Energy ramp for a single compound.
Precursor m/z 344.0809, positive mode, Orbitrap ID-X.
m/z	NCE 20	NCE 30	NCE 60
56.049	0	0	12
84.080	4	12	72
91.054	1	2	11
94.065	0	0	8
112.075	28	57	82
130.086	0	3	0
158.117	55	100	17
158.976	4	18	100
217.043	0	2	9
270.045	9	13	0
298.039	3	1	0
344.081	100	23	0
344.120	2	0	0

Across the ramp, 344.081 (C16H20Cl2NO3+) is the base peak at the low end and 158.976 (C7H5Cl2+) at the high end.
1. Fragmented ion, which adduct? [M+H]+
2. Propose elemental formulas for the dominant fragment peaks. 270.045 C13H14Cl2NO+; 158.976 C7H5Cl2+; 158.117 C8H16NO2+; 112.075 C6H10NO+; 91.054 C7H7+; 84.080 C5H10N+; 56.049 C3H6N+
3. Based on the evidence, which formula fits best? C16H19Cl2NO3
4. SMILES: CCOC(=O)C1CCN(C(=O)Cc2ccc(Cl)c(Cl)c2)CC1
